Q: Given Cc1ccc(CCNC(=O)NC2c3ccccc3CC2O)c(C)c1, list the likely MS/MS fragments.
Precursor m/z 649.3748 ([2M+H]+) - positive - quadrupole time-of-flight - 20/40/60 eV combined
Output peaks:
325.191	100
193.134	79
150.091	15
133.101	37
133.065	45
